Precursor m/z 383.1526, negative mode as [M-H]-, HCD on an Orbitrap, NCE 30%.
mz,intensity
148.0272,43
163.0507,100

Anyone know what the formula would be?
C20H21FN4O3
What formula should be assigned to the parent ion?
C20H20FN4O3-
What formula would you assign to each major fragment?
163.0507 C8H7N2O2-; 148.0272 C7H4N2O2-
Suggested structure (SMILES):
c1cc(NC(=O)NCC2CCN(c3ccc(F)cc3)C2)cc2oc(=O)n(C)c12
